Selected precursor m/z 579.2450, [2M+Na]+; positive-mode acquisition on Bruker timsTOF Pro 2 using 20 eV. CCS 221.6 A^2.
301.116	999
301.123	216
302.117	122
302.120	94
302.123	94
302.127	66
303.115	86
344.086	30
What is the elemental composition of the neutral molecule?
C14H18N2O4
Write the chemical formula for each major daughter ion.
301.116 C14H18N2NaO4+
